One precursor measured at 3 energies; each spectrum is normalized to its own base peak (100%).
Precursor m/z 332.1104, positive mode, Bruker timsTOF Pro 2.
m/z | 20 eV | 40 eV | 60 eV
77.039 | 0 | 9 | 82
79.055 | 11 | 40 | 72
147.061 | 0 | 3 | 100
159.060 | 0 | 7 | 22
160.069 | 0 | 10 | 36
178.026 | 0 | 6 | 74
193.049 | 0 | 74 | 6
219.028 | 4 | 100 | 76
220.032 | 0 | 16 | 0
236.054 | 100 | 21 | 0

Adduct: [M+H]+. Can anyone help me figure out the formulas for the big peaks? 236.054 C12H11FNOS+, 219.028 C12H8FOS+, 193.049 C11H10FS+, 77.039 C6H5+. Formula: C18H18FNO2S. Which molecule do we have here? 4-(4-fluorophenyl)-N-[(1S,4R)-4-(hydroxymethyl)cyclopent-2-en-1-yl]-5-methylthiophene-2-carboxamide. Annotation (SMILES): Cc1sc(C(=O)NC2C=CC(CO)C2)cc1-c1ccc(F)cc1.
